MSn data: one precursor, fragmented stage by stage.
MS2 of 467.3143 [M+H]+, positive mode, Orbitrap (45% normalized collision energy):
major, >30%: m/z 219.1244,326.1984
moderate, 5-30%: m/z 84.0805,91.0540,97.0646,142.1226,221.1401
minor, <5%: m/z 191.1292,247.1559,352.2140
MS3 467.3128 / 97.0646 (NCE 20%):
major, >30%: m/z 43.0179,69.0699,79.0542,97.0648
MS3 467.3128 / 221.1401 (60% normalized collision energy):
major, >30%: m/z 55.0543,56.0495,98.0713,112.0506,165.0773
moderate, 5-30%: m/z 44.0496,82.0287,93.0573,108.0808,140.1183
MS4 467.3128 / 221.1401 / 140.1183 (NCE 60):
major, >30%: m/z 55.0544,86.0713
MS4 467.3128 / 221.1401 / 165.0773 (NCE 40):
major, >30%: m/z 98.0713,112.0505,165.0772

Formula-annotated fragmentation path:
C26H39N6O2+, minus C20H30N6O gives C6H9O+
C26H39N6O2+, minus C15H22N2O gives C11H17N4O+, minus C4H8 gives C7H9N4O+
Q: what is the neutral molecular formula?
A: C26H38N6O2
Q: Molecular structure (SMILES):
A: CC(C)CNc1nc(N2CCN(CC3CCCOC3)CC2)ncc1C(=O)NCc1ccccc1
